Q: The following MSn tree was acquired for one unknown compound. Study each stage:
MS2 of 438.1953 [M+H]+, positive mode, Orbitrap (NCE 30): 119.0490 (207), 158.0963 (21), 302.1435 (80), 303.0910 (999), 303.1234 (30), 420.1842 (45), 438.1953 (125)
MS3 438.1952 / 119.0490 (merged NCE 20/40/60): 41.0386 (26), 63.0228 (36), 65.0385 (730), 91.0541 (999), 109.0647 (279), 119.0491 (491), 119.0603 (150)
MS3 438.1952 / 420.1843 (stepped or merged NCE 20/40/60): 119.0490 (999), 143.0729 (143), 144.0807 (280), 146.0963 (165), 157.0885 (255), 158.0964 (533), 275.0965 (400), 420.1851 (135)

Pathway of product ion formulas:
C23H28N5O2S+, minus C15H21N5OS gives C8H7O+
C23H28N5O2S+, minus H2O gives C23H26N5OS+
Formula	C23H27N5O2S
Smiles	CCc1cccc(C)c1NC(=O)CSc1nnc(CNC(=O)c2cccc(C)c2)n1C
